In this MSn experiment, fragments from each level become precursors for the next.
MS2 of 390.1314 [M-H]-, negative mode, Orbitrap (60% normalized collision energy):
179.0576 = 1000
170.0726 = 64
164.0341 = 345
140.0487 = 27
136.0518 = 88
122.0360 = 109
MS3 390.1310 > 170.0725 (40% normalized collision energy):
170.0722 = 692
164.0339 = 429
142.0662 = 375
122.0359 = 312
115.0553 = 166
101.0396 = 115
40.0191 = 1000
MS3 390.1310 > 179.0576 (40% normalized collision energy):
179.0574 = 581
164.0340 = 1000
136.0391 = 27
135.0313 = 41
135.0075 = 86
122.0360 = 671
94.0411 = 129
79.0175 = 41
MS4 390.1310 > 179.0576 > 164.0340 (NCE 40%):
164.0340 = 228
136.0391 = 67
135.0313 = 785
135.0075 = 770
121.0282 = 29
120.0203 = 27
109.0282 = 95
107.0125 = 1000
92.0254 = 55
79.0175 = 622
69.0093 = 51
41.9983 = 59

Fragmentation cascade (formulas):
C19H16N7O3- -(C9H8N4O3)-> C10H8N3-
C19H16N7O3- -(C12H9N3O)-> C7H7N4O2- -(CH3)-> C6H4N4O2-
MolecularFormula: C19H17N7O3. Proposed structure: Cn1c(=O)c2c(ncn2CC(=O)Nc2ccc(-c3ccccc3)nn2)n(C)c1=O.
